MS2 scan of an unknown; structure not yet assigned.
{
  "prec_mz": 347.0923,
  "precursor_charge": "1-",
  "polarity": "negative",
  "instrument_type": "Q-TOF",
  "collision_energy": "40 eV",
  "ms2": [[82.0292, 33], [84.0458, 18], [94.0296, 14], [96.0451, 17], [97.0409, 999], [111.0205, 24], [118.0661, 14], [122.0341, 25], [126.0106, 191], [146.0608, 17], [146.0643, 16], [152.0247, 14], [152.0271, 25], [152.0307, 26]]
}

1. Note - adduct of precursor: [M-H]-
2. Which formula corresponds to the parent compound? C16H17ClN4O3
3. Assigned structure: o1nc(C)cc1NC(=O)NC1CCCN(c2ccccc2Cl)C1=O
4. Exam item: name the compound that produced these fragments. 1-[1-(2-chlorophenyl)-2-oxopiperidin-3-yl]-3-(3-methyl-1,2-oxazol-5-yl)urea
